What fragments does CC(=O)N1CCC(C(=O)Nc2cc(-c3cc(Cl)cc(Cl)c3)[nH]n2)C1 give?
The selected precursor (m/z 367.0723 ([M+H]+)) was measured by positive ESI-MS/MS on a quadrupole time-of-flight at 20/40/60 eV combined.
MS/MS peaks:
(367.0729) 0.65
(349.0614) 0.03
(325.0621) 0.04
(307.0520) 0.05
(240.0102) 0.04
(228.0096) 1.00
(210.9833) 0.03
(193.0408) 0.02
(185.9878) 0.03
(140.0711) 0.09
(98.0605) 0.41
(70.0653) 0.02
